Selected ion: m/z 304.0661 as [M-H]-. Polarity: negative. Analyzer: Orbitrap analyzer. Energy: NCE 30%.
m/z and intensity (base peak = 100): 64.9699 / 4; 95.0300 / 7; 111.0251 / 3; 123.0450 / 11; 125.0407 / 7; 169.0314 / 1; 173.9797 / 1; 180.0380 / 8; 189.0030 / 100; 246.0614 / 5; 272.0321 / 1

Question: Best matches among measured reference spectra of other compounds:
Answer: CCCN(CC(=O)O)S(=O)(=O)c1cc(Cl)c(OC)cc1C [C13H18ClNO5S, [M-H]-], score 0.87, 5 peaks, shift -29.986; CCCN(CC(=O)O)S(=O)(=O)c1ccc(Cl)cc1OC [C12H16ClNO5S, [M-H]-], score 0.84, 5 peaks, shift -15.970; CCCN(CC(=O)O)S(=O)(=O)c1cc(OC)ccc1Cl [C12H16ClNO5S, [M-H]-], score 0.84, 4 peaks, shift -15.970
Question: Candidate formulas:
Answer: C12H16FNO5S (+0.2 ppm), C14H13FN3O2P (+1.4 ppm), C9H14F3NO7 (+3.7 ppm), C7H20ClN5O2S2 (-4.3 ppm); 26 CHNOPSFCl formulas within 5 ppm
Question: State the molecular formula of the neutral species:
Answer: C12H16FNO5S
Question: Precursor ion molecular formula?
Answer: C12H15FNO5S-
Question: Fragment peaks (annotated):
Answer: 189.0030 C7H6FO3S-, 125.0407 C7H6FO-, 95.0300 C6H4F-
Question: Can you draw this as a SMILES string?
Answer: CCCN(CC(=O)O)S(=O)(=O)c1ccc(OC)c(F)c1
